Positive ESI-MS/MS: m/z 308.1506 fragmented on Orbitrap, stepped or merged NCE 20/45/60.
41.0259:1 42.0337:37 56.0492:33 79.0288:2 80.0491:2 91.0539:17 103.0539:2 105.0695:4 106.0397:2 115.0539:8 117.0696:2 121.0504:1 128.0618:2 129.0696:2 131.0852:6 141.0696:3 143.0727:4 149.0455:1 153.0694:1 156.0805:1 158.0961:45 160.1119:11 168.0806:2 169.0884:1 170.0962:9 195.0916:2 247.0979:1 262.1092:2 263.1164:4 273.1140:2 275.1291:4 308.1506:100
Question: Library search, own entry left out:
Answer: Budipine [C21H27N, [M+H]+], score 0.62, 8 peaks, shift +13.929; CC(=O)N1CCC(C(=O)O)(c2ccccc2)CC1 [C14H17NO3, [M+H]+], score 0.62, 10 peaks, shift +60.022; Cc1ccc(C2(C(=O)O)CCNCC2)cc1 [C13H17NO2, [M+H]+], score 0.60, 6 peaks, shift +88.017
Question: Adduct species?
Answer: [M+H]+
Question: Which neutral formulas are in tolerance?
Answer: C17H17N5O (0.0 ppm), C17H25NS2 (+1.6 ppm), C9H21N7O3S (+2.2 ppm); 11 CHNOPSFCl formulas within 5 ppm
Question: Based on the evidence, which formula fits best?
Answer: C17H17N5O
Question: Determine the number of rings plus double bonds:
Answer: 12
Question: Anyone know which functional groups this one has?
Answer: secondary amine; benzene ring; piperidine; pyrimidine
Question: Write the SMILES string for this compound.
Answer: c1ccc(C2(c3nc(-c4ccncn4)no3)CCNCC2)cc1
